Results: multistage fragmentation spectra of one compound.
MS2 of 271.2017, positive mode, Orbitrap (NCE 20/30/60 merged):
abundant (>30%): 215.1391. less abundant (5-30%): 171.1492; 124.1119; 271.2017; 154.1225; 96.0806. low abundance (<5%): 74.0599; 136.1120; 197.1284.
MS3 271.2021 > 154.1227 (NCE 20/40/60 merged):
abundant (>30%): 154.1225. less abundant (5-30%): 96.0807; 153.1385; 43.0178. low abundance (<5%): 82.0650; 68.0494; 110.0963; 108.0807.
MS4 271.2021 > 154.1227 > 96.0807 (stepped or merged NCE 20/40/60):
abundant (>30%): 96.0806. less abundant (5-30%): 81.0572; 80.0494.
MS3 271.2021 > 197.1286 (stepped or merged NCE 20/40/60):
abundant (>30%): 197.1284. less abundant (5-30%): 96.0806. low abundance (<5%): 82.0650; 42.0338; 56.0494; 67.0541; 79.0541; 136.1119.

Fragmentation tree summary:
C14H27N2O3+ -(C5H11NO2)-> C9H16NO+ -(C3H6O)-> C6H10N+
C14H27N2O3+ -(C4H10O)-> C10H17N2O2+
1. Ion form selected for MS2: [M+H]+
2. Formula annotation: C14H26N2O3
3. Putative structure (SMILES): CC1OCC2(CCNCC2)C1NC(=O)OC(C)(C)C
